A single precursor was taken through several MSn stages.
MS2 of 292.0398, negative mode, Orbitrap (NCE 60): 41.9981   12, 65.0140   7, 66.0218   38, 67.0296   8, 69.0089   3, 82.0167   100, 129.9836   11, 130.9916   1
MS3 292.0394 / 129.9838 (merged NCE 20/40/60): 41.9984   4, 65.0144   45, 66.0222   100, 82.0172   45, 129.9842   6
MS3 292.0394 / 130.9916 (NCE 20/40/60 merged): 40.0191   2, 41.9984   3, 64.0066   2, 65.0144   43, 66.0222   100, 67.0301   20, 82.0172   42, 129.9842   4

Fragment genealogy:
C12H10N3O4S-, minus C9H8NO2 gives C3H2N2O2S-
C12H10N3O4S-, minus C9H7NO2 gives C3H3N2O2S-
Question: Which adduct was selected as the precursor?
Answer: [M-H]-
Question: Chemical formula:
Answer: C12H11N3O4S
Question: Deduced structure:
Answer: O=C(O)c1ccc2c(c1)CCN2S(=O)(=O)c1cnc[nH]1
